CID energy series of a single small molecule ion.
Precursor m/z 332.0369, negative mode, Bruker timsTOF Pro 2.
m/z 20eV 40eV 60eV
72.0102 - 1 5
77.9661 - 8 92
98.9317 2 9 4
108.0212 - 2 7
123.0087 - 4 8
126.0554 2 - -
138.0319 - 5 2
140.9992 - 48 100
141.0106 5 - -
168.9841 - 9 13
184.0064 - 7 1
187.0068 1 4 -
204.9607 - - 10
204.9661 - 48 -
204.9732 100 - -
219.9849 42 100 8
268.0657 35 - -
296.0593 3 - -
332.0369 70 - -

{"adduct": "[M-H]-", "fragments": "268.0657 C12H14NO4S-; 219.9849 C7H7ClNO3S-; 204.9732 C7H6ClO3S-; 77.9661 NO2S-", "formula": "C13H16ClNO5S", "smiles": "C=C(C)CC(NS(=O)(=O)c1ccc(OC)cc1Cl)C(=O)O"}
